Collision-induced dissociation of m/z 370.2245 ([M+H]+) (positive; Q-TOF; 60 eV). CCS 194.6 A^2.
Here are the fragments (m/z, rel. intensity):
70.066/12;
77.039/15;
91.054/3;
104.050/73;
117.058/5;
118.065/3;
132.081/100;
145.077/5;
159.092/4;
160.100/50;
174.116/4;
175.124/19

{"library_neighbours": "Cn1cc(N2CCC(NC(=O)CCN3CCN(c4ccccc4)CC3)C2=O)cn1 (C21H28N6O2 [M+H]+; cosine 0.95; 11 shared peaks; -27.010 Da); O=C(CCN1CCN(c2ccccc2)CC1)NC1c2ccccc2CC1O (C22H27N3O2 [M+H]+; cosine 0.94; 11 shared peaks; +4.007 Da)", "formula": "C20H27N5O2", "diagnostic_ions": "77.039 = phenyl", "name": "methyl 3-[2-(4-phenylpiperazin-1-yl)ethyl]-5H,6H,7H,8H-[1,2,4]triazolo[4,3-a]pyridine-6-carboxylate", "smiles": "COC(=O)C1CCc2nnc(CCN3CCN(c4ccccc4)CC3)n2C1"}
